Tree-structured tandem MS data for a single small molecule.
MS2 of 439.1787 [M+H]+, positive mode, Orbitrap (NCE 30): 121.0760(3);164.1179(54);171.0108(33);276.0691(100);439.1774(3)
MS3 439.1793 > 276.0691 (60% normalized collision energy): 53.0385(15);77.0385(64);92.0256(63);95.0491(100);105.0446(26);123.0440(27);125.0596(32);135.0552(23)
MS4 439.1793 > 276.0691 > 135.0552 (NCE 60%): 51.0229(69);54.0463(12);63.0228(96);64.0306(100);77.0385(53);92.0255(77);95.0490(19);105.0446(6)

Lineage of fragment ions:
C23H27N4O3S+ -(C9H13N3)-> C14H14NO3S+
formula	C23H26N4O3S
smiles	COc1ccc(S(=O)(=O)Nc2ccc(CN3CCN(c4ccccn4)CC3)cc2)cc1
